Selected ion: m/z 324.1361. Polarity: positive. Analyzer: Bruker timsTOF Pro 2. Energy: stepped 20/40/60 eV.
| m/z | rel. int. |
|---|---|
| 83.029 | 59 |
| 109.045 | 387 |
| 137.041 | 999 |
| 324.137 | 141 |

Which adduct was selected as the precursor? [M+H]+. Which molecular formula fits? C15H18FN3O4. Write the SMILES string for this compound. O=C(c1ccc(F)c(C)c1)N1CC(NC(=O)C(N)=O)C(OC)C1.
